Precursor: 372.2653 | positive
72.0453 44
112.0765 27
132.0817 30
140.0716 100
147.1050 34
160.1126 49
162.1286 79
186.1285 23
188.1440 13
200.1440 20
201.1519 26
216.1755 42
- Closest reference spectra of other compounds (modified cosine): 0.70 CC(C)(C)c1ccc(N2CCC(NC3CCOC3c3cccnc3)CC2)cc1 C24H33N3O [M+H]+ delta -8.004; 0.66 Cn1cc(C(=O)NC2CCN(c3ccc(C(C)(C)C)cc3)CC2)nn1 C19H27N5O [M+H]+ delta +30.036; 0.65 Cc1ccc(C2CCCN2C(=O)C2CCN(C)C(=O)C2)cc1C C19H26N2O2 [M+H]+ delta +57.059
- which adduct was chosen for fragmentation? [M+H]+
- Write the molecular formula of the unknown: C22H33N3O2
- Product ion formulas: 216.1755 C15H22N+, 162.1286 C11H16N+, 160.1126 C11H14N+, 140.0716 C7H10NO2+, 72.0453 C3H6NO+
- Product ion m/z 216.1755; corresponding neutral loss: C7H12N2O2
- How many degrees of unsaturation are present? 8
- Assigned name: (1R,2S)-N2-[1-(4-tert-butylphenyl)piperidin-4-yl]-N1,N1-dimethylcyclopropane-1,2-dicarboxamide
- Structure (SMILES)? CN(C)C(=O)C1CC1C(=O)NC1CCN(c2ccc(C(C)(C)C)cc2)CC1
- MS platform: Bruker timsTOF Pro 2
- Which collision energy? 60 eV
- CCS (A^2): 198.3
